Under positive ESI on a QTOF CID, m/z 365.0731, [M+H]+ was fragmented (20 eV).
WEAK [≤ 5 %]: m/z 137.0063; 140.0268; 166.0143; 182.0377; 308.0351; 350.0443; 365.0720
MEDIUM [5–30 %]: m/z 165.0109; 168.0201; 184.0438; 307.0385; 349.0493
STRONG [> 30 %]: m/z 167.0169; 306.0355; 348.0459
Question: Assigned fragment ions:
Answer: 348.0459 C17H15ClNO3S+, 306.0355 C15H13ClNO2S+, 167.0169 C8H7O2S+
Question: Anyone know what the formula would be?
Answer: C17H17ClN2O3S
Question: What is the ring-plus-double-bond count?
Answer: 10
Question: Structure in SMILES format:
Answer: NC(=O)CC(NC(=O)c1cc2c(s1)CCOC2)c1cccc(Cl)c1
